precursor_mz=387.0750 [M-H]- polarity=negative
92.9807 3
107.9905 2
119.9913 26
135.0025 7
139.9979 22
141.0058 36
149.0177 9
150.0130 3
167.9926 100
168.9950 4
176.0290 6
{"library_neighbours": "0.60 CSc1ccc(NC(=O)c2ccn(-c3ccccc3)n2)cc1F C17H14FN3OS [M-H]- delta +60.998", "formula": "C18H17FN4OS2", "smiles": "CSc1ccc(NC(=O)C2CCCN2c2ncnc3sccc23)cc1F", "instrument": "Bruker timsTOF Pro 2", "collision_energy": "60 eV", "ccs": "201.1"}
